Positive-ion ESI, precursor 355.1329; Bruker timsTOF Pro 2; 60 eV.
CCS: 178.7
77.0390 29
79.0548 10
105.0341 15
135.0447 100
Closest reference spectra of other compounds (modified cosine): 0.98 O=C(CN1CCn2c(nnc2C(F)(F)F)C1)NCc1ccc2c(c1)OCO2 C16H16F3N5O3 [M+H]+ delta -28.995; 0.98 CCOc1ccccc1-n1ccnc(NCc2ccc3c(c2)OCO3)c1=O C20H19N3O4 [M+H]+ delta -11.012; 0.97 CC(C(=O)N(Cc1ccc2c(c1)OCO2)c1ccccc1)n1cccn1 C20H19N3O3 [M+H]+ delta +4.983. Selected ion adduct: [M+H]+. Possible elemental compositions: C22H20F2S (+0.7 ppm), C16H22N2O5S (+1.9 ppm), C13H23F5O3S (-9.0 ppm); 89 CHNOPSFCl formulas within 10 ppm. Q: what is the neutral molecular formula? C16H22N2O5S. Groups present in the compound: amide, sulfone, tertiary amine, benzene ring. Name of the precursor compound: 2-{[(1,3-dioxaindan-5-yl)methyl](ethyl)amino}-N-(1,1-dioxo-1lambda6-thiolan-3-yl)acetamide. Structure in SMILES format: C(c1ccc2c(c1)OCO2)N(CC)CC(=O)NC1CCS(=O)(=O)C1.
